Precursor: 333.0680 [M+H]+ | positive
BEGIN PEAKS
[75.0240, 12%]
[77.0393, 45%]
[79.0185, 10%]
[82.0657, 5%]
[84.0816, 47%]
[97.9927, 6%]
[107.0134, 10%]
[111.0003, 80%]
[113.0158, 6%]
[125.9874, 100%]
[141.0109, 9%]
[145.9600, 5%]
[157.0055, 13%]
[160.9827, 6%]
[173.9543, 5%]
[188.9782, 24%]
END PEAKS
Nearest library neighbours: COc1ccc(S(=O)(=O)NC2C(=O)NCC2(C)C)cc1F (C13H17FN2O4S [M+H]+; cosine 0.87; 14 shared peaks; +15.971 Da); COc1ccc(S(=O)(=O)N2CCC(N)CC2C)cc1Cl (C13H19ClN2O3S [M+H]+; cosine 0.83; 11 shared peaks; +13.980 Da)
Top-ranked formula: C13H17ClN2O4S
Which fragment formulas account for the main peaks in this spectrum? 111.0003 C6H4Cl+, 84.0816 C5H10N+, 77.0393 C6H5+
Which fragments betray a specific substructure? 77.0393 = phenyl
Which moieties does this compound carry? lactam; methoxy; sulfonamide; benzene ring; aryl chloride
Structure, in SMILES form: COc1ccc(S(=O)(=O)NC2CCCCNC2=O)cc1Cl
Which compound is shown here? 3-chloro-4-methoxy-N-(2-oxoazepan-3-yl)benzene-1-sulfonamide
Which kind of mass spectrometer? Bruker timsTOF Pro 2
CE: 60 eV
Collision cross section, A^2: 174.0
